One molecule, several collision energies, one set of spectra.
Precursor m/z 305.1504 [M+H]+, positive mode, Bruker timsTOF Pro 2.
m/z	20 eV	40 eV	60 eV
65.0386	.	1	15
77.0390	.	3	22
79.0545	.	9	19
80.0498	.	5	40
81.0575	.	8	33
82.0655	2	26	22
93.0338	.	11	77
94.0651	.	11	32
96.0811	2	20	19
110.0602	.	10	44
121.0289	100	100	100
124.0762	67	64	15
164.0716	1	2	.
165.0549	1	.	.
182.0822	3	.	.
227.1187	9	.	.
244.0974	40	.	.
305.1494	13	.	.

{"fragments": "244.0974 C14H14NO3+, 124.0762 C7H10NO+, 121.0289 C7H5O2+, 110.0602 C6H8NO+, 96.0811 C6H10N+, 94.0651 C6H8N+, 93.0338 C6H5O+, 82.0655 C5H8N+", "formula": "C16H20N2O4", "smiles": "C(Oc1ccc(C(=O)NCCO)cc1)c1ncc(C(C)C)o1", "name": "N-(2-hydroxyethyl)-4-{[5-(propan-2-yl)-1,3-oxazol-2-yl]methoxy}benzamide"}
